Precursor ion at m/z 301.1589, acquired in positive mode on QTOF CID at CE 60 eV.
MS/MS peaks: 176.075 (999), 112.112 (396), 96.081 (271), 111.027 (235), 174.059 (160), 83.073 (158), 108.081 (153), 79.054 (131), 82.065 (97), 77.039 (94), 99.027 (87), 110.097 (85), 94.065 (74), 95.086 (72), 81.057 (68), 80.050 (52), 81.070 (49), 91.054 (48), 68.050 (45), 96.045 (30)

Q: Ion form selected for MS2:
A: [M+H]+
Q: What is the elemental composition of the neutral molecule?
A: C14H24N2O3S
Q: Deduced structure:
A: CC1(C)CC(NC(=O)N2CC3CS(=O)(=O)CC3(C)C2)C1
